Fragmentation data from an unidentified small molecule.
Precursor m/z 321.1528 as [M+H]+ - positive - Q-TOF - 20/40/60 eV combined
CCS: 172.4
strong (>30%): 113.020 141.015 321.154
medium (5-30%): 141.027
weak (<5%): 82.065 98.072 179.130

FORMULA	C16H18F2N4O
SMILES	CCn1cnnc1C1CCN(C(=O)c2ccc(F)c(F)c2)CC1
